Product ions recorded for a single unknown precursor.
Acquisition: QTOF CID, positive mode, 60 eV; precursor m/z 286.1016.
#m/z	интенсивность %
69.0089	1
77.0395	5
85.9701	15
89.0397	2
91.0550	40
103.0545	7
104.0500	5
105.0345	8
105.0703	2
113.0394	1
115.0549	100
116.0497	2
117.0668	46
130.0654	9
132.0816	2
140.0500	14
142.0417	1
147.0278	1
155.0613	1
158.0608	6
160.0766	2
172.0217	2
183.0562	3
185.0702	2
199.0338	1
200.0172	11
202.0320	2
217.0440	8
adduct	[M+H]+
neutral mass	285.0936
precursor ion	C15H16N3OS+
formula	C15H15N3OS
rdbe	10
smiles	Cc1c(-c2ccccc2)[nH]c(SCCCC#N)nc1=O
